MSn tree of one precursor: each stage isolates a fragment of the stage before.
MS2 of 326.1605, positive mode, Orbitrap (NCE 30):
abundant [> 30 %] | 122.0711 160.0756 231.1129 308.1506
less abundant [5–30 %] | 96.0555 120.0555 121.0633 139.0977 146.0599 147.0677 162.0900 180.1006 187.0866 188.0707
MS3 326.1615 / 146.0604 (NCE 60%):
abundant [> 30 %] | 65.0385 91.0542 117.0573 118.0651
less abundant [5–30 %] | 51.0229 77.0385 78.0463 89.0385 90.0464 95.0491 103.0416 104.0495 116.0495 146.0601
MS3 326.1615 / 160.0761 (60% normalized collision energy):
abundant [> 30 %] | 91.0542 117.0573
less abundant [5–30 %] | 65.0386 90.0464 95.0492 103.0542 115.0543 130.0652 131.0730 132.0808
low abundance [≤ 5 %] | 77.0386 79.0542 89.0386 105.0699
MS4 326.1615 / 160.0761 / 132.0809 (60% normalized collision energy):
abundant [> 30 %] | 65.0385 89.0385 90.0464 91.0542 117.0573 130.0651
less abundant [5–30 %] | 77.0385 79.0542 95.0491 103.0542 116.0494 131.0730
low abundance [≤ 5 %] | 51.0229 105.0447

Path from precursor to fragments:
C17H20N5O2+, minus C8H12N4O gives C9H8NO+
C17H20N5O2+, minus C7H10N4O gives C10H10NO+, minus CO gives C9H10N+
ADDUCT: [M+H]+
FORMULA: C17H19N5O2
CLASS: N-alkylindoles
SMILES: Cn1ccc2c(OCC(=O)NCCNc3ncccn3)cccc21
